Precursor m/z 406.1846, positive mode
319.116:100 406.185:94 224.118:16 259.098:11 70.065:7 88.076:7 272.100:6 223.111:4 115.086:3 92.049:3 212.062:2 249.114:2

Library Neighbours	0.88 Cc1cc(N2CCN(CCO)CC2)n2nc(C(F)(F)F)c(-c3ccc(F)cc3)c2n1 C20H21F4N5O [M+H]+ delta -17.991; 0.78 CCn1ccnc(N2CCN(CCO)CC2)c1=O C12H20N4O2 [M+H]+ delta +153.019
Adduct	[M+H]+
Neutral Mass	405.1776
Formula	C20H22F3N5O
Precursor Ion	C20H23F3N5O+
Fragments	319.116 C16H14F3N4+, 115.086 C5H11N2O+, 88.076 C4H10NO+, 70.065 C4H8N+
Groups	alcohol, tertiary amine, benzene ring, piperazine, pyrazole, pyrimidine, trifluoromethyl
Smiles	Cc1cc(N2CCN(CCO)CC2)n2nc(C(F)(F)F)c(-c3ccccc3)c2n1
Instrument	Orbitrap ID-X
Collision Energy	merged NCE 20/45/60
